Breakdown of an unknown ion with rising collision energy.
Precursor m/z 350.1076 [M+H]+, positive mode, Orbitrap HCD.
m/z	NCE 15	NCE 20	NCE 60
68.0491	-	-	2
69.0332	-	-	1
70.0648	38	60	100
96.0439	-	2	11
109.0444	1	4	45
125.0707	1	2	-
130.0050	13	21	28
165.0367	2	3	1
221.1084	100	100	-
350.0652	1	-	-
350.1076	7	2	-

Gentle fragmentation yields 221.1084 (C12H14FN2O+) as the main ion, while stronger fragmentation makes 70.0648 (C4H8N+) the main ion.
Which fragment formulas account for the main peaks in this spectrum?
221.1084 C12H14FN2O+, 109.0444 C7H6F+, 96.0439 C5H6NO+, 70.0648 C4H8N+
Formula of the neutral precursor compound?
C17H17ClFN3O2
Putative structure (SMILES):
C(NC(=O)N1CCC(Oc2ccncc2Cl)C1)c1ccc(F)cc1
